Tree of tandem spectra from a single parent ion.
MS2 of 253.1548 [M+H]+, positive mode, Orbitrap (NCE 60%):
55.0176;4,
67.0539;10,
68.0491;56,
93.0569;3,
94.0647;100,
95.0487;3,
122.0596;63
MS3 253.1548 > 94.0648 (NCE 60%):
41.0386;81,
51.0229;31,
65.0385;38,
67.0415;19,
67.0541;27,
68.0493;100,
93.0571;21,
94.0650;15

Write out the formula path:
C13H21N2O3+ -(C7H13NO3)-> C6H8N+
- Based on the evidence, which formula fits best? C13H20N2O3
- Top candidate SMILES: c1(C2CC2)ncc(CN2CCC(O)C(CO)C2)o1
